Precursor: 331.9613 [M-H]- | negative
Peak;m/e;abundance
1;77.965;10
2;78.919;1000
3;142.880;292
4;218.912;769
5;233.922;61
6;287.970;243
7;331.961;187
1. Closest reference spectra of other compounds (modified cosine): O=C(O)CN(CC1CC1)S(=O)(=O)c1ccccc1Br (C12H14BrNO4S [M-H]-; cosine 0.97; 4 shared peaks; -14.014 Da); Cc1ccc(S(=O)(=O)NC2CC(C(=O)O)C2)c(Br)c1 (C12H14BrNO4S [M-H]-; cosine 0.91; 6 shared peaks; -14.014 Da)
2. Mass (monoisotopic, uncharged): 332.9670
3. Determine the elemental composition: C11H12BrNO4S
4. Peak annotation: 287.970 C10H11BrNO2S-, 233.922 C6H5BrNO2S-, 218.912 C6H4BrO2S-, 78.919 Br-
5. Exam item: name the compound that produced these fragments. 3-(2-bromobenzenesulfonamido)cyclobutane-1-carboxylic acid
6. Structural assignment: O=C(O)C1CC(NS(=O)(=O)c2ccccc2Br)C1
7. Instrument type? Bruker timsTOF Pro 2
8. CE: stepped 20/40/60 eV
9. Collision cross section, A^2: 161.4
